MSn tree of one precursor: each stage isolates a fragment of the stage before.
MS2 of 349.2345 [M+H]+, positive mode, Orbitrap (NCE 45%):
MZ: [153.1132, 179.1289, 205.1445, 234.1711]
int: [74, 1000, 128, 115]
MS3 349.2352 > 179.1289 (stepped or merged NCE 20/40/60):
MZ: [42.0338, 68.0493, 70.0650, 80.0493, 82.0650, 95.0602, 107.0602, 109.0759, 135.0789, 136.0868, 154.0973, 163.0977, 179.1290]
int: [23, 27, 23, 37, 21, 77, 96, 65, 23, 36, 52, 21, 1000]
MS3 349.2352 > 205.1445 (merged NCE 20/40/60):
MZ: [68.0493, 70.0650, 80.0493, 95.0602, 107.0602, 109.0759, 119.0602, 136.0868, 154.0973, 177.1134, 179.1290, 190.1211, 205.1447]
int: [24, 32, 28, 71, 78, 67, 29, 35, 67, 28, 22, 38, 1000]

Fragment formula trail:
C17H29N6O2+ -(C8H14N2O2)-> C9H15N4+
C17H29N6O2+ -(C6H12N2O2)-> C11H17N4+
{"formula": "C17H28N6O2", "smiles": "Cc1cc(N(C)C)nc(N2CCN(CC(=O)N3CCOCC3)CC2)n1"}
